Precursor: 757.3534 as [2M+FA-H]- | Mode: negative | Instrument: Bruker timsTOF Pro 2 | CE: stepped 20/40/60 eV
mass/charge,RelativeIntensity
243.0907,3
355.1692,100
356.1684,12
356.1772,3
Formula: C18H21FN6O
Fragments: 355.1692 C18H20FN6O-
